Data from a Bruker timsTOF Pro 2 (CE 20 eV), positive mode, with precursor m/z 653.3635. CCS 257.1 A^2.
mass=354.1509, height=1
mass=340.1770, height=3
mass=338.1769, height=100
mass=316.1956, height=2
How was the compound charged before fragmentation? [2M+Na]+. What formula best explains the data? C16H29NO3S. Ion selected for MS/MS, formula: C32H58N2NaO6S2+.
